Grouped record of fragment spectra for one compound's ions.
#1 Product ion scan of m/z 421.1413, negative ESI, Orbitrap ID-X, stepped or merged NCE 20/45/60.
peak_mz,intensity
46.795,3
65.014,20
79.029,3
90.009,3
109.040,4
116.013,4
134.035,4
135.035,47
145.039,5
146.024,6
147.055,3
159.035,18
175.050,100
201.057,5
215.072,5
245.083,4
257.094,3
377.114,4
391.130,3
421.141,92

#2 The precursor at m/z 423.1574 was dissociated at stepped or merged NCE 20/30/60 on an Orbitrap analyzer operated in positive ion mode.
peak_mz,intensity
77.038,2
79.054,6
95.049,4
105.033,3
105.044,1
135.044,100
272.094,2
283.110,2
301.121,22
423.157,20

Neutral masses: 422.1486 from 421.1413 as [M-H]-; 422.1501 from 423.1574 as [M+H]+.
Chemical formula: C21H19FN6O3. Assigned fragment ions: from the [M-H]- precursor, 391.130 C20H16FN6O2-; 377.114 C19H14FN6O2-; 116.013 C7H2NO-. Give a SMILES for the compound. OCCNc1nc(NCc2ccc3c(c2)OCO3)nc2c1cnn2-c1ccc(F)cc1.
